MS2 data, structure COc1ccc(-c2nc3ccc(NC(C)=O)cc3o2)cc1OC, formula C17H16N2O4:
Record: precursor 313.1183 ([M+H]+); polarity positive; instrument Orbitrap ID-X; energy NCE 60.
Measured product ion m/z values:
[80.0494, 5%]; [81.0334, 2%]; [122.0600, 5%]; [198.0788, 12%]; [209.0714, 2%] = C13H9N2O+; [210.0789, 9%] = C13H10N2O+; [225.0660, 3%] = C13H9N2O2+; [226.0742, 3%] = C13H10N2O2+; [227.0817, 9%] = C13H11N2O2+; [228.0657, 6%]; [238.0739, 8%] = C14H10N2O2+; [240.0895, 9%] = C14H12N2O2+; [252.0894, 12%] = C15H12N2O2+; [255.0765, 14%] = C14H11N2O3+; [256.0605, 8%]; [268.0845, 6%] = C15H12N2O3+; [269.0923, 32%] = C15H13N2O3+; [297.0874, 100%] = C16H13N2O4+; [298.0947, 2%] = C16H14N2O4+; [313.1188, 2%] = C17H17N2O4+
